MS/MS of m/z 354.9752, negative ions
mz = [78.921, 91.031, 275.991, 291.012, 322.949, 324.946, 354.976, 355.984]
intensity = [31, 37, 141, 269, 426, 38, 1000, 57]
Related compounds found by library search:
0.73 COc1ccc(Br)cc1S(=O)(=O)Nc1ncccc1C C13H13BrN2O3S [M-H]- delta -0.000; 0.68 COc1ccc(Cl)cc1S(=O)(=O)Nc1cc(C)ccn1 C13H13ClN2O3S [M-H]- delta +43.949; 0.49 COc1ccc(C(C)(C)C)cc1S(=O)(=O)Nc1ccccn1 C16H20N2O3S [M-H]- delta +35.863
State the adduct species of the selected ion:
[M-H]-
Suggest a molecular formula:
C13H13BrN2O3S
Which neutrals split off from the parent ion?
CH4O (methanol) to 322.949
Enter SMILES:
n1ccccc1NS(=O)(=O)c1cc(Br)c(C)cc1OC
MS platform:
Bruker timsTOF Pro 2
CE:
20 eV
Collision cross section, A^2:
168.0
